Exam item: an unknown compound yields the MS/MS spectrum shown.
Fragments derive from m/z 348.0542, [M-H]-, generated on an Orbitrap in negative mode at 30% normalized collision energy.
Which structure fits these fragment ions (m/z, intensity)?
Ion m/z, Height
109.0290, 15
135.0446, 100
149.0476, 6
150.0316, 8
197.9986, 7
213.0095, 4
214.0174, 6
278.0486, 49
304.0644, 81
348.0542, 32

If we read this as [M-H]-, the neutral should be 348.0542 + 1.0073 = 349.0615 Da.
Against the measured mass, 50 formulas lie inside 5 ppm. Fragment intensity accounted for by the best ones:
C9H10ClF2N9O2 +0.2 ppm, 100%
C18H12N3O3P -0.4 ppm, 100%
C14H17F2NO3S2 -0.9 ppm, 100%
C19H12ClN3O2 -0.9 ppm, 100%
C16H15NO6S -1.5 ppm, 100%
Tie-break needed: C16H15NO6S = C18H12N3O3P on fragment coverage. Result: C16H15NO6S (-1.5 ppm, RDBE 10).
Going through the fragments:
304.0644 C15H14NO4S-, loss of carbon dioxide (CO2)
278.0486 C13H12NO4S-, loss of C3H2O2
214.0174 C8H8NO4S-, loss of C8H6O2
197.9986 C8H6O4S-, loss of C8H8NO2
149.0476 C8H7NO2-, loss of C8H7O4S
135.0446 C8H7O2-, loss of C8H7NO4S
109.0290 C6H5O2-, loss of C10H9NO4S
Q: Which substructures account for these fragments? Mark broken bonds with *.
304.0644 *c1ccc(CNS(=O)(=O)c2ccc3c(c2)OCCO3)cc1
197.9986 *S(=O)(=O)c1ccc2c(c1)OCCO2
149.0476 *NCc1ccc(C(=O)O)cc1
Hence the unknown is O=C(O)c1ccc(CNS(=O)(=O)c2ccc3c(c2)OCCO3)cc1, corresponding to C16H15NO6S.
